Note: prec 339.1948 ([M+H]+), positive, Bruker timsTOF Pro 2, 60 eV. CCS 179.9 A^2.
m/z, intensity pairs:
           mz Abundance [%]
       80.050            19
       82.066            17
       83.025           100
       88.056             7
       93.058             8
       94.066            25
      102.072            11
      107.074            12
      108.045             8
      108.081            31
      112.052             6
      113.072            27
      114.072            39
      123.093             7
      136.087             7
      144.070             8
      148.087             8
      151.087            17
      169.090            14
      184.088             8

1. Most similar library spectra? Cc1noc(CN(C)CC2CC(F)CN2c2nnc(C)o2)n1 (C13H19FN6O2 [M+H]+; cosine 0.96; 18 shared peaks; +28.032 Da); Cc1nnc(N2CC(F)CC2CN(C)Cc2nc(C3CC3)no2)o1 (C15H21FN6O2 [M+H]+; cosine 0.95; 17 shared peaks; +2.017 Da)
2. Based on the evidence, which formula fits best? C15H23FN6O2
3. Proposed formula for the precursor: C15H24FN6O2+
4. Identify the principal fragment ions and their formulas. 169.090 C7H10FN4+, 114.072 C6H9FN+, 113.072 C5H9N2O+, 102.072 C5H9FN+, 82.066 C5H8N+
5. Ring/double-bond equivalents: 7
6. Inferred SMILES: CCCc1nc(CN(C)CC2CC(F)CN2c2nnc(C)o2)no1
